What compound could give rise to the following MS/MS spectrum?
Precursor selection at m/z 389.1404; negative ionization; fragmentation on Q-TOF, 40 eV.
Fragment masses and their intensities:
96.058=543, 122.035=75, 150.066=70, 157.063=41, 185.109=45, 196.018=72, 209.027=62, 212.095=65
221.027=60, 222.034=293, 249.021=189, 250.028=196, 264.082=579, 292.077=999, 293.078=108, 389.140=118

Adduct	[M-H]-
Neutral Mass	390.1474
Precursor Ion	C17H21N6O3S-
Fragments	292.077 C13H14N3O3S-, 264.082 C12H14N3O2S-, 96.058 C4H6N3-
Formula	C17H22N6O3S
Rdbe	10
Groups	amide, sulfonamide, benzene ring, imidazole, pyrazole
Smiles	c12cc(S(N)(=O)=O)ccc1n(CCC)c(CCC(=O)Nc1cc(C)n[nH]1)n2
